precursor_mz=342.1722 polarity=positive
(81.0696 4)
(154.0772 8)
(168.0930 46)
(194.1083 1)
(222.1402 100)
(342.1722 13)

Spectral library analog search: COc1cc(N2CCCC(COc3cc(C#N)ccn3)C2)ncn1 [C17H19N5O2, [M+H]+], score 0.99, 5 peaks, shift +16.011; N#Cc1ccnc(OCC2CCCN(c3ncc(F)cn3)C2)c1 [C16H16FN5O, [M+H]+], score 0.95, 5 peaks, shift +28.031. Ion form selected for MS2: [M+H]+. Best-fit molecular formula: C18H20FN5O. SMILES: CCc1ncnc(N2CCCC(COc3cc(C#N)ccn3)C2)c1F. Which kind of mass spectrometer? Orbitrap ID-X. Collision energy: 30% (normalized).
